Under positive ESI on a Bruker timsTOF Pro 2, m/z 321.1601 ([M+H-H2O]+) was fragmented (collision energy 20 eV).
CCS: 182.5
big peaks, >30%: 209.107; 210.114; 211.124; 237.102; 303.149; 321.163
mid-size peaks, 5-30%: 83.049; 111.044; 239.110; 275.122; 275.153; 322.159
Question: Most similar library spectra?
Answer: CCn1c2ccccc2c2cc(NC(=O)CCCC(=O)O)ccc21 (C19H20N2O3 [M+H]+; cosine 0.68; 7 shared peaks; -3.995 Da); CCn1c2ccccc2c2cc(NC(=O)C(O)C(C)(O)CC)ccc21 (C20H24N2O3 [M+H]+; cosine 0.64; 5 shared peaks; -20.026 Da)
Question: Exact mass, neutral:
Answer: 338.1630
Question: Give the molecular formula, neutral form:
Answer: C20H22N2O3
Question: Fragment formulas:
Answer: 303.149 C20H19N2O+, 275.153 C19H19N2+, 237.102 C15H13N2O+, 211.124 C14H15N2+, 210.114 C14H14N2+, 209.107 C14H13N2+, 111.044 C6H7O2+, 83.049 C5H7O+
Question: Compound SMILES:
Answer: CCn1c2ccccc2c2cc(NC(=O)C(O)C3(O)CCC3)ccc21
